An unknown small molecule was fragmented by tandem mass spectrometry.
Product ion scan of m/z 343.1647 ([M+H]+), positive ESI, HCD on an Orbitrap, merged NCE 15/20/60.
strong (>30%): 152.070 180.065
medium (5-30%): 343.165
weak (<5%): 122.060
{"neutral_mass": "342.1580", "precursor_ion": "C19H23N2O4+", "fragments": "180.065 C9H10NO3+; 152.070 C8H10NO2+", "formula": "C19H22N2O4", "rdbe": "10", "groups": "amide; methoxy; benzene ring; pyridine; morpholine", "smiles": "COc1cn(CC(=O)N2CCOC(c3ccccc3)C2)c(C)cc1=O"}
